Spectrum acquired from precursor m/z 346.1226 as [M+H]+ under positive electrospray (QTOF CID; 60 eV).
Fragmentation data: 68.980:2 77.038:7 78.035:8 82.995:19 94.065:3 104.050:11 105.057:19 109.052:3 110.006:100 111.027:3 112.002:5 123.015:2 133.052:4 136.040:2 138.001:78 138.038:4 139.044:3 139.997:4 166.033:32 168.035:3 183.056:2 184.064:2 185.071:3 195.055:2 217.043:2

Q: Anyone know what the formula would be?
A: C17H19N3O3S
Q: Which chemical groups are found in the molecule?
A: amide; thioether; benzene ring; pyridine
Q: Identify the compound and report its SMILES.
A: CCSc1ccc(C(=O)Nc2cccc(OCC(=O)NC)c2)cn1
